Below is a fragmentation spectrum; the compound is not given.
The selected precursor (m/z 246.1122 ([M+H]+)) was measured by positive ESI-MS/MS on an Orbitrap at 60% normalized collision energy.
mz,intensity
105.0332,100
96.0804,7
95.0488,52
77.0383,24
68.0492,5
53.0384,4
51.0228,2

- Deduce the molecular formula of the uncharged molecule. C14H15NO3
- Which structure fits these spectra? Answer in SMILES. O=C(O)C1C2CCC(C2)N1C(=O)c1ccccc1
